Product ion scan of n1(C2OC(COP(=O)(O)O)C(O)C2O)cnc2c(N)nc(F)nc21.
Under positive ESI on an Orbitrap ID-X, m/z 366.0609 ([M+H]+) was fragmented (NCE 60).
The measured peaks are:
strong (>30%): 154.052 [C5H5FN5+] 134.046 [C5H4N5+]
medium (5-30%): 98.984 [H4O4P+]
weak (<5%): 97.028 [C5H5O2+] 69.033 [C4H5O+]
